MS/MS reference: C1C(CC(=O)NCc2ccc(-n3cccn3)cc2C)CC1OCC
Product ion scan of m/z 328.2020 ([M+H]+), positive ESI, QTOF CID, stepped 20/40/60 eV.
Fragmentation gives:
strong (>30%): 171.0931
medium (5-30%): 128.0631 159.0928
weak (<5%): 117.0678 144.0814 156.0694 282.1614
CCS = 170.7
